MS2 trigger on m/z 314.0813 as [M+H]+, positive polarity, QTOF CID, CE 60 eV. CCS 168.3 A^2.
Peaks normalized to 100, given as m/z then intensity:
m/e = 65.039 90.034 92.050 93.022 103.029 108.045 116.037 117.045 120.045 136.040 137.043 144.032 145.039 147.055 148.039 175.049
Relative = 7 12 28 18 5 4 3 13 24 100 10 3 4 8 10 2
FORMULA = C12H15N3O5S
SMILES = COC(=O)c1ccc2c(S(=O)(=O)NCC(C)O)ncn2c1
NAME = methyl 1-{[(2R)-2-hydroxypropyl]sulfamoyl}imidazo[1,5-a]pyridine-6-carboxylate
